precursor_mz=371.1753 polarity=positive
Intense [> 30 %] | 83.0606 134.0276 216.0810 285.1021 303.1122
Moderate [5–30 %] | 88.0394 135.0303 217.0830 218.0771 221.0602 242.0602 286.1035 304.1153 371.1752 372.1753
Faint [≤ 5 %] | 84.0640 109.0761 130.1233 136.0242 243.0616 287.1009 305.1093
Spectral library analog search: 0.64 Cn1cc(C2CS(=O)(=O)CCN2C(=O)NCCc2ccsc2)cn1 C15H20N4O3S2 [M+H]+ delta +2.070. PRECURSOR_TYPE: [M+H]+. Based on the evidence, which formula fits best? C16H26N4O4S. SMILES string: Cn1cc(C2CS(=O)(=O)CCN2C(=O)NCCOC2CCCC2)cn1. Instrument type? Bruker timsTOF Pro 2. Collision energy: 20 eV. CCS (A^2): 189.8.
